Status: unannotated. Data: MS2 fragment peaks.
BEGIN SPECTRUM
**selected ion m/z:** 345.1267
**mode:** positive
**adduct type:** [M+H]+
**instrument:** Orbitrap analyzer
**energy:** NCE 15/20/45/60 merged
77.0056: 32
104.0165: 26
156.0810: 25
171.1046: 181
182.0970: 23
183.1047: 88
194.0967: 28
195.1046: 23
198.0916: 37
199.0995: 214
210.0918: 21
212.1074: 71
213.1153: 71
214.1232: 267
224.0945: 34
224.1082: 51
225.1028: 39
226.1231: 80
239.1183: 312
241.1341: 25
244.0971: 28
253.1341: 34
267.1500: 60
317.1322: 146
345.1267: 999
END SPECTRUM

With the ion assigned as [M+H]+, the free molecule has mass 345.1267 - 1.0073 = 344.1194.
5 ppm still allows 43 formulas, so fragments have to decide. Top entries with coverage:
C18H20N2O3S -0.1 ppm, 97%
C9H22FN6O3PS -0.4 ppm, 94%
C13H21ClN6OS +2.4 ppm, 88%
Tie-break: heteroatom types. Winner C18H20N2O3S (-0.1 ppm, RDBE 10); runner-up C9H22FN6O3PS needs more element kinds.
With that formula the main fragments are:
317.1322 C17H21N2O2S+, loss of carbon monoxide (CO)
267.1500 C17H19N2O+, loss of CH2O2S
253.1341 C16H17N2O+, loss of C2H4O2S
239.1183 C15H15N2O+, loss of C3H6O2S
225.1028 C14H13N2O+, loss of C4H8O2S
224.0945 C14H12N2O+, loss of C4H9O2S
199.0995 C13H13NO+, loss of C5H8NO2S
198.0916 C13H12NO+, loss of C5H9NO2S
171.1046 C12H13N+, loss of C6H8NO3S
Result: 4-(2-cyclopropyl-6-methoxyquinoline-4-carbonyl)-1lambda4-thiomorpholin-1-one | C18H20N2O3S | COc1ccc2nc(C3CC3)cc(C(=O)N3CC[S+]([O-])CC3)c2c1
